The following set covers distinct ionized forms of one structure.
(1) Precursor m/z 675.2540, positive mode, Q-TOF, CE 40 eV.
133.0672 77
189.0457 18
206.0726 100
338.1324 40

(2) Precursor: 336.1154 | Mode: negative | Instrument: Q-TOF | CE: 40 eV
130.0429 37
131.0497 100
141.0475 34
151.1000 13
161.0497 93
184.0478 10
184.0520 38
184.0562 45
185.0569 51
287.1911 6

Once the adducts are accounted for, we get 337.1234 from 675.2540 as [2M+H]+, 337.1227 from 336.1154 as [M-H]-.
Question: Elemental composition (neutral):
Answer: C19H16FN3O2
Question: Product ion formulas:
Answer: from the [M-H]- precursor, 184.0520 C10H6N3O-, 131.0497 C9H7O-
Question: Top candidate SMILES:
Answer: O=C(NC1CCc2ccc(O)cc21)c1c[nH]nc1-c1ccccc1F
